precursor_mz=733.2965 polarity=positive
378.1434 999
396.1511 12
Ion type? [2M+Na]+. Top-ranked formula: C19H21N3O4. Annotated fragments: 378.1434 C19H21N3NaO4+. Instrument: Bruker timsTOF Pro 2. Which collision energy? 40 eV. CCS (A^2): 270.0.
